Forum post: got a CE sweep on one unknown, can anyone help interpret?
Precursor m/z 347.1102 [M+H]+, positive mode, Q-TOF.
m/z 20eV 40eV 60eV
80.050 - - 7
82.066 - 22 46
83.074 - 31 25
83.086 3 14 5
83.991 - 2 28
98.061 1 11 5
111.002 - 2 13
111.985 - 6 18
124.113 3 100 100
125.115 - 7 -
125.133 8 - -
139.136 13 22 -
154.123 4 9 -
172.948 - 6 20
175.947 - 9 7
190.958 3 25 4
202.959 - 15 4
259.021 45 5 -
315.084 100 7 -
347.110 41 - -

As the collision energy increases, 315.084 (C13H19N2O3S2+) gives way to 124.113 (C8H14N+) as the dominant ion.
1. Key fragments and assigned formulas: 315.084 C13H19N2O3S2+; 259.021 C9H11N2O3S2+; 202.959 C5H3N2O3S2+; 190.958 C4H3N2O3S2+; 172.948 C4HN2O2S2+; 139.136 C9H17N+; 124.113 C8H14N+; 111.985 C4H2NOS+
2. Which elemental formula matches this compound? C14H22N2O4S2
3. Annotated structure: COC(=O)c1ncsc1S(=O)(=O)N1CCCC(C(C)(C)C)C1
